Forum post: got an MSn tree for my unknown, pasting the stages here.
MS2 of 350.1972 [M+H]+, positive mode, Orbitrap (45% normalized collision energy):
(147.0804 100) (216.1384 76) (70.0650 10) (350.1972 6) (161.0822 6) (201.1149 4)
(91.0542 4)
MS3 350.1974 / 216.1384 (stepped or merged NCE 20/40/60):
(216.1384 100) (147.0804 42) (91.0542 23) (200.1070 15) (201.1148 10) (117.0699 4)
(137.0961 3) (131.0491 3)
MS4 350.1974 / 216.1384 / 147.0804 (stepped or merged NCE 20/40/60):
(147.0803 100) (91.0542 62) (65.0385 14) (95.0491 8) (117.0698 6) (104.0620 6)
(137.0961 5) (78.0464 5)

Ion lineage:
C20H24N5O+, minus C6H6N4 gives C14H18NO+, minus C4H7N gives C10H11O+
Provide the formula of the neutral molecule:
C20H23N5O
Molecular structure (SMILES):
CC(C)c1ccc(C(=O)N2CCN(c3cccc4nncn34)CC2)cc1
Identify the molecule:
1-[4-(propan-2-yl)benzoyl]-4-{[1,2,4]triazolo[4,3-a]pyridin-5-yl}piperazine
